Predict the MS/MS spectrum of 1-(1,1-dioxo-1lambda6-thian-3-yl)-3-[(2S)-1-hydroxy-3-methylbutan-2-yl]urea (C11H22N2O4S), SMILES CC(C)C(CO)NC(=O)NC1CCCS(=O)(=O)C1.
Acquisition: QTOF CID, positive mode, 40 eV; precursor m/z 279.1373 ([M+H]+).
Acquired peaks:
**> 30 %** 150.059 [C5H12NO2S+],133.033 [C5H9O2S+]
**5–30 %** 104.108 [C5H14NO+],130.087 [C6H12NO2+]
**≤ 5 %** 69.071 [C5H9+],85.012 [C4H5S+],67.055 [C5H7+]
CCS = 166.7
